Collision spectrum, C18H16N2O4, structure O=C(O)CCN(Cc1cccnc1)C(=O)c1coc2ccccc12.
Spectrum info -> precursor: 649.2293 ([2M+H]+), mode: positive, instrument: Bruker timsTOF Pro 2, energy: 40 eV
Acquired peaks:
ABUNDANT, over 30% | 325.1182 [C18H17N2O4+]
LESS ABUNDANT, 5 to 30% | 145.0298 [C9H5O2+]
LOW ABUNDANCE, up to 5% | 121.0790,145.0263,163.0857 [C9H11N2O+],210.0924
CCS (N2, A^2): 239.5
